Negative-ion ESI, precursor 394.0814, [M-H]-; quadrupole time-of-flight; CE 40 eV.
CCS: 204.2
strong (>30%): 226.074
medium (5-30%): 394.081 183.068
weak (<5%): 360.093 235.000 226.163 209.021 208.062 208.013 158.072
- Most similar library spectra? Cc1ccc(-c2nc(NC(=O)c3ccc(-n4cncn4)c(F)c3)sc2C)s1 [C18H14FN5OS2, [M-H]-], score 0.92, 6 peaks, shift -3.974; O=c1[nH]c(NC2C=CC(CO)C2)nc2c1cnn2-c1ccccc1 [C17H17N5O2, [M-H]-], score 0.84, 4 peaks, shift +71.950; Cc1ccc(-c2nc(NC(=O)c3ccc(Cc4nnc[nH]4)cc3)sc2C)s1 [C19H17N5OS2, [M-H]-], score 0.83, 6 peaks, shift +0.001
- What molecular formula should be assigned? C19H17N5OS2
- Formula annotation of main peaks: 209.021 C9H9N2S2-; 183.068 C10H7N4-; 158.072 C9H8N3-
- Resolved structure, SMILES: Cc1ccc(-c2nc(NC(=O)c3ccc(-n4cncn4)cc3C)sc2C)s1
